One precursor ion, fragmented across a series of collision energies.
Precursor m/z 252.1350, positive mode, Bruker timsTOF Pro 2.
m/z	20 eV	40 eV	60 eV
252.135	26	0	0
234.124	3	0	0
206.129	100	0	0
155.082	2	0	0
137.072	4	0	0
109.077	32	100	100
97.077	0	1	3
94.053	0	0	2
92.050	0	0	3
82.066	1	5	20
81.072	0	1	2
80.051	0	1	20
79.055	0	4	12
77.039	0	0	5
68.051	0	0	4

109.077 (C6H9N2+) becomes the base peak at high energy, while 206.129 (C11H16N3O+) holds that role at low energy.
Adduct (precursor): [M+H]+
Determine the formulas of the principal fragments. 206.129 C11H16N3O+, 109.077 C6H9N2+, 82.066 C5H8N+, 80.051 C5H6N+
Give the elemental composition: C12H17N3O3
Please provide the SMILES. Cc1cc(C)n(CC(=O)NC2(C(=O)O)CCC2)n1
